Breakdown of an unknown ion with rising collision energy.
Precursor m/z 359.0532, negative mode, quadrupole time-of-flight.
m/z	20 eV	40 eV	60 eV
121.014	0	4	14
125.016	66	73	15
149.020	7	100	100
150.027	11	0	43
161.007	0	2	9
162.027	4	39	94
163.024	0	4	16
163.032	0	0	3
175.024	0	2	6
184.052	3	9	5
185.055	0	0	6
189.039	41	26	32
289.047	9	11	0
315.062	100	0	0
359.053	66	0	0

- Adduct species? [M-H]-
- Assigned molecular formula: C14H12ClF3N4O2
- Canonical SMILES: O=C(O)c1cccc(Cl)c1CN1CCn2c(nnc2C(F)(F)F)C1
- What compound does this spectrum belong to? 3-chloro-2-{[3-(trifluoromethyl)-5H,6H,7H,8H-[1,2,4]triazolo[4,3-a]pyrazin-7-yl]methyl}benzoic acid
